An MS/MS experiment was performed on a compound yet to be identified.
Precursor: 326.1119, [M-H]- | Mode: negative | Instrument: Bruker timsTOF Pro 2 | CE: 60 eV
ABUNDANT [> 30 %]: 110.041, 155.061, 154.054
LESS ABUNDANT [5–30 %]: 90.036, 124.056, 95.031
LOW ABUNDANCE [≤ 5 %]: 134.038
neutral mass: 327.1183
formula: C18H15F2N3O
groups: amide; benzene ring; pyrazole; aryl fluoride
smiles: Cc1c(F)cccc1NC(=O)c1cnn(-c2ccccc2F)c1C
